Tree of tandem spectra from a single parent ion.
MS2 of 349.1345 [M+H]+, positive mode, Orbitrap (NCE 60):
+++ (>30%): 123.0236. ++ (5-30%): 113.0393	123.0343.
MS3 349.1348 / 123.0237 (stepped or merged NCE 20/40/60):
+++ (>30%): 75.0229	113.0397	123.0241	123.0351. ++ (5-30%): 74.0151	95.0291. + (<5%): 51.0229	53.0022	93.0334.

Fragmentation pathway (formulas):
C21H18FN2O2+, minus C14H14N2O gives C7H4FO+
formula	C21H17FN2O2
smiles	Cc1ccc(C2CC(c3ccccc3)=NN2C(=O)c2ccc(F)cc2)o1
